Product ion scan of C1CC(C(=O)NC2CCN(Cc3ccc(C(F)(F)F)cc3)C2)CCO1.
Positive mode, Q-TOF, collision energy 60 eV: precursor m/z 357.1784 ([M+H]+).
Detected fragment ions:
peak m/z intensità
1 109.0458 241
2 119.0299 21
3 139.0361 33
4 159.0425 1000
